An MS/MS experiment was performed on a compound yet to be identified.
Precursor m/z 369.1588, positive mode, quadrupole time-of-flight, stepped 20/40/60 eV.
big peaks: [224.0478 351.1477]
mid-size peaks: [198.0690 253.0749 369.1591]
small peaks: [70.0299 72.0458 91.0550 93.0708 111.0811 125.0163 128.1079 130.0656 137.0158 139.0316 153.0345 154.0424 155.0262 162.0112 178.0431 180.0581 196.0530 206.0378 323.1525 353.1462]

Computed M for [M+H]+: 369.1588 - 1.0073 = 368.1515
Elemental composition C18H25ClN2O4 (+3.4 ppm, RDBE 7), picked from 81 formulas within 10 ppm.
Annotated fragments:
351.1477 C18H24ClN2O3+, loss of water (H2O)
224.0478 C11H11ClNO2+, loss of C7H15NO2
198.0690 C10H13ClNO+, loss of C8H13NO3
180.0581 C10H11ClN+, loss of C8H15NO4
125.0163 C7H6Cl+, loss of C11H20N2O4; chlorobenzyl
72.0458 C3H6NO+, loss of C15H20ClNO3
70.0299 C3H4NO+, loss of C15H22ClNO3
Result: 2-({[2-(3-chlorophenyl)morpholine-4-carbonyl]amino}methyl)-4-methylpentanoic acid | C18H25ClN2O4 | CC(C)CC(CNC(=O)N1CCOC(c2cccc(Cl)c2)C1)C(=O)O
Note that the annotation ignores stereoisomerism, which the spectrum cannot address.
